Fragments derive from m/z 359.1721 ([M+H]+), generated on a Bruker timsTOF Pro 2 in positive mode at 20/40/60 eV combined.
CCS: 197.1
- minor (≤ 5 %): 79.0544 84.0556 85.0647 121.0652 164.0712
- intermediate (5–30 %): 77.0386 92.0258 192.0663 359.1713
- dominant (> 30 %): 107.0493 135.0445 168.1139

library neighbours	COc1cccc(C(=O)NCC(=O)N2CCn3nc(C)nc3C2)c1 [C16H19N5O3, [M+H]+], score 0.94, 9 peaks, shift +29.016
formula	C18H22N4O4
precursor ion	C18H23N4O4+
smiles	COc1cccc(C(=O)NCC(=O)Nc2cnn(CC3CCCO3)c2)c1
